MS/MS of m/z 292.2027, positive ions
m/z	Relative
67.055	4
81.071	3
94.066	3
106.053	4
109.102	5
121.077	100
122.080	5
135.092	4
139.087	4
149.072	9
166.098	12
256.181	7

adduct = [M+H]+
formula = C16H25N3O2
groups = amide, alcohol, pyridine
smiles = n1ccc(N(C)C)cc1C(=O)NCC1(O)CCCCCC1
instrument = Bruker timsTOF Pro 2
collision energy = 40 eV
ccs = 176.0
